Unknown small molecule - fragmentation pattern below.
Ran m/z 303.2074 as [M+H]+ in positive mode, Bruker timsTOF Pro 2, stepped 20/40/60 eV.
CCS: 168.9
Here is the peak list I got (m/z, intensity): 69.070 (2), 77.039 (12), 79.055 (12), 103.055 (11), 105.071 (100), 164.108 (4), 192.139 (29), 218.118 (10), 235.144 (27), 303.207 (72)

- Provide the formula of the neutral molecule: C18H26N2O2
- Canonical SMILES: CC(NC(=O)N(CCc1ccccc1)C1CCOC1)C1CC1
- Identified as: 3-(1-cyclopropylethyl)-1-(oxolan-3-yl)-1-(2-phenylethyl)urea
